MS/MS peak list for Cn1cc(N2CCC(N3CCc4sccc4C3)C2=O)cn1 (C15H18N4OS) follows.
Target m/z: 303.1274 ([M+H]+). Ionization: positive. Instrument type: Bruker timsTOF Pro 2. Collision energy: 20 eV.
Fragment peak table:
193.109 999 C9H13N4O+
303.128 282 C15H19N4OS+
123.027 118 C7H7S+
164.083 79 C8H10N3O+
165.114 50 C8H13N4+
166.069 27 C9H12NS+
Ion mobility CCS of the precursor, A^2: 173.0
